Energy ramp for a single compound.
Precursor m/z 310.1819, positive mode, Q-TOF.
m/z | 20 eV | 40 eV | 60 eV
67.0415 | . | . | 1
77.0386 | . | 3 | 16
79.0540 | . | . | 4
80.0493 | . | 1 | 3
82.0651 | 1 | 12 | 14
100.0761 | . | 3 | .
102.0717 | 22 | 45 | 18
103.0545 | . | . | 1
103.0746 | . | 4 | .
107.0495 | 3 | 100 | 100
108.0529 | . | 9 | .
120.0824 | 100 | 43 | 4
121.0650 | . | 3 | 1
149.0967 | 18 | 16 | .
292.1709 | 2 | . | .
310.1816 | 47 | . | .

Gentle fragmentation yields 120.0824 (C5H11FNO+) as the main ion, while stronger fragmentation makes 107.0495 (C7H7O+) the main ion.
Which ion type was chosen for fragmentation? [M+H]+. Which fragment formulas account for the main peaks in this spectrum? 120.0824 C5H11FNO+; 107.0495 C7H7O+; 102.0717 C5H9FN+; 82.0651 C5H8N+; 77.0386 C6H5+. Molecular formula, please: C17H24FNO3. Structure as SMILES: CCCOc1ccc(CCC(=O)N2CC(F)CC2CO)cc1.
